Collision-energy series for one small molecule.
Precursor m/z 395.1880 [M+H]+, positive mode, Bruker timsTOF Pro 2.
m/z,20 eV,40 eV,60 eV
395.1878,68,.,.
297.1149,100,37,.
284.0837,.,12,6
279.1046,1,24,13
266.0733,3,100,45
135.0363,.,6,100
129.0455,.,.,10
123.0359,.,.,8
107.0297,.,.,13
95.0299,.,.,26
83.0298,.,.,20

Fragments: 297.1149 C16H14FN4O+; 284.0837 C15H11FN3O2+; 279.1046 C16H12FN4+; 266.0733 C15H9FN3O+; 95.0299 C6H4F+
Formula: C22H23FN4O2
Smiles: CN(C(=O)c1nc(-c2ccccc2)n(-c2ccc(F)cc2)n1)C1CCC(O)CC1
